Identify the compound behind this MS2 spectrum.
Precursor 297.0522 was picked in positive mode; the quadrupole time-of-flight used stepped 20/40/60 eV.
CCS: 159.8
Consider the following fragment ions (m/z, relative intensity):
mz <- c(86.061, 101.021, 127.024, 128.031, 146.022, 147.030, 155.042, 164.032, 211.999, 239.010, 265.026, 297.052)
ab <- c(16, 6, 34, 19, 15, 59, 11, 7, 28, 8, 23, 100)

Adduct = [M+H]+
Formula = C10H11F3N2O3S
Groups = methoxy; sulfonamide; pyridine; trifluoromethyl
Smiles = COC1CN(S(=O)(=O)c2ccc(C(F)(F)F)nc2)C1
